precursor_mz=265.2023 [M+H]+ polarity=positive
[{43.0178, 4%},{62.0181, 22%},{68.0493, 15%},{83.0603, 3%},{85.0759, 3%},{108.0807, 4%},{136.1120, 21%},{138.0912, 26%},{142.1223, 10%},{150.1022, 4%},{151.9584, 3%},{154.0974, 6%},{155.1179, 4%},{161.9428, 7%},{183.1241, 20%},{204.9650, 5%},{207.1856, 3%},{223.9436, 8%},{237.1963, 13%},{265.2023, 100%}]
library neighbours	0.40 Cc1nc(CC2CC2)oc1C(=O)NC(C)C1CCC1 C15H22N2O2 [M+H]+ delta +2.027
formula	C14H24N4O
smiles	CC1(Cn2cc(CNC3CCCCC3)nn2)COC1
instrument	Orbitrap ID-X
collision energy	20% (normalized)
